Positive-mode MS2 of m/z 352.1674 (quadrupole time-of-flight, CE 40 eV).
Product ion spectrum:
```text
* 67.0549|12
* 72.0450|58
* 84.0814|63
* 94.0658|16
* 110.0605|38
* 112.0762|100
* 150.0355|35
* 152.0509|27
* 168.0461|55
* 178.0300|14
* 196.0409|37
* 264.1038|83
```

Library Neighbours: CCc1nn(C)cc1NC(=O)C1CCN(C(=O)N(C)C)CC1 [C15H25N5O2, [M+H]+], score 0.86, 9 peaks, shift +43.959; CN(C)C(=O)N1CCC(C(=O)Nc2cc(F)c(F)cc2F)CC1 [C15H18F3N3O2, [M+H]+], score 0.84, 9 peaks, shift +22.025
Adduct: [M+H]+
Formula: C17H22FN3O4
Precursor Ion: C17H23FN3O4+
Diagnostic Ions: 84.0814 = tetrahydropyridinium (piperidine type)
Smiles: Cc1cc(F)c(NC(=O)C2CCN(C(=O)N(C)C)CC2)cc1C(=O)O
